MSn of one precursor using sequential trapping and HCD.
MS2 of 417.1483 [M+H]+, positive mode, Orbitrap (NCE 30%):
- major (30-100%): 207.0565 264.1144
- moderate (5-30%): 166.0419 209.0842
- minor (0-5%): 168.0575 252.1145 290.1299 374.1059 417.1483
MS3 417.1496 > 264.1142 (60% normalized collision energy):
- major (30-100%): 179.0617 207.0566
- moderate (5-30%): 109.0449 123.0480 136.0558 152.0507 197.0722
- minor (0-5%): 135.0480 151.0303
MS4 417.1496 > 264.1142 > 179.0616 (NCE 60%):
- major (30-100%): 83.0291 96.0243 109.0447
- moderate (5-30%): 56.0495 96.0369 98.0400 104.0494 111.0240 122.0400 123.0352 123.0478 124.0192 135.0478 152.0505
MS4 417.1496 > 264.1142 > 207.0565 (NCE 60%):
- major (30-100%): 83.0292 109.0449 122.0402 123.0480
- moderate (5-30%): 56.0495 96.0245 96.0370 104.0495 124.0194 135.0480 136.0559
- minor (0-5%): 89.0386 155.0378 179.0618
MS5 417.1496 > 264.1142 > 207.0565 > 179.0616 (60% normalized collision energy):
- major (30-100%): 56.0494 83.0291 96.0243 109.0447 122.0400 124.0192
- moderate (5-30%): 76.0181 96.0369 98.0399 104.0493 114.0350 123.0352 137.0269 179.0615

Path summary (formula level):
C21H23ClFN4O2+ -(C8H8ClN)-> C13H15FN3O2+ -(C4H7NO)-> C9H8FN2O+
C21H23ClFN4O2+ -(C8H8ClN)-> C13H15FN3O2+ -(C3H7N)-> C10H8FN2O2+ -(CO)-> C9H8FN2O+
FORMULA	C21H22ClFN4O2
SMILES	O=C(c1cc(N2CCNC2=O)ccc1F)N1CCCN(c2ccccc2Cl)CC1
